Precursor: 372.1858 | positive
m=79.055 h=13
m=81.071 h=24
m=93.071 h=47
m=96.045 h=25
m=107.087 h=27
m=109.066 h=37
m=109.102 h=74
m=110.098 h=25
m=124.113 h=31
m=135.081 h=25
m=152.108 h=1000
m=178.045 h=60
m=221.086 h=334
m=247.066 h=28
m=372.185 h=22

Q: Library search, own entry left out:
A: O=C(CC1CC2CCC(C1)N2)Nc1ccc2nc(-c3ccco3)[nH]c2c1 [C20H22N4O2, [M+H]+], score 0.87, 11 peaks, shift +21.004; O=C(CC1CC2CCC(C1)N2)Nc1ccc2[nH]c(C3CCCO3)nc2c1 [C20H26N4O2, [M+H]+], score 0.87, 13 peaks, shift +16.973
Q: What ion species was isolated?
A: [M+H]+
Q: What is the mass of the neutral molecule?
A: 371.1780
Q: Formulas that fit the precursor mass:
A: C19H25N5OS (+1.5 ppm), C10H26ClN9O4 (-3.0 ppm), C16H31F2NO2S2 (+5.6 ppm); 56 CHNOPSFCl formulas within 10 ppm
Q: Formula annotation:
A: C19H25N5OS
Q: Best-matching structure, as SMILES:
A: O=C(CC1CC2CCC(C1)N2)N1CCN(c2ncnc3sccc23)CC1
Q: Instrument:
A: Bruker timsTOF Pro 2
Q: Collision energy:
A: 40 eV
Q: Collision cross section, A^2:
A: 185.6
